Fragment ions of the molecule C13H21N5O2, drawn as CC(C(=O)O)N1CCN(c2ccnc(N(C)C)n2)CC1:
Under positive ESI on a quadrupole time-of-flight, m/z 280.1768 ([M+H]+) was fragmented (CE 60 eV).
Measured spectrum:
93.045 | 100% [C5H5N2+]; 165.114 | 89% [C8H13N4+]; 122.072 | 67% [C6H8N3+]; 95.061 | 46% [C5H7N2+]
81.045 | 29% [C4H5N2+]; 70.066 | 25% [C4H8N+]; 163.098 | 22% [C8H11N4+]; 97.077 | 20% [C5H9N2+]
